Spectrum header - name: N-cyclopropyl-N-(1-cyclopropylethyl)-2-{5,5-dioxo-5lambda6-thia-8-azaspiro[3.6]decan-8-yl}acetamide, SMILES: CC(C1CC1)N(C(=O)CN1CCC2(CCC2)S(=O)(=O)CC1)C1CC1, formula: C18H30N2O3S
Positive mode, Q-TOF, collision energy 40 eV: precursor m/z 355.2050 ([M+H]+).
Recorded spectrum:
81.0698: 25 [C6H9+], 112.0752: 22 [C6H10NO+], 134.0280: 24 [C4H8NO2S+], 147.0474: 52 [C6H11O2S+], 158.0639: 25 [C7H12NOS+], 202.0903: 999 [C9H16NO2S+], 204.0873: 62
